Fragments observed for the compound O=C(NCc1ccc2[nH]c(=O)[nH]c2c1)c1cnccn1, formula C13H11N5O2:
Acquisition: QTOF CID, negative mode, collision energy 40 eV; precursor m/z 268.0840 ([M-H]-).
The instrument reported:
strong (>30%): 145.0404 [C8H5N2O-]
medium (5-30%): 117.0470 [C7H5N2-] 122.0350 [C5H4N3O-]
weak (<5%): 146.0481
CCS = 169.9
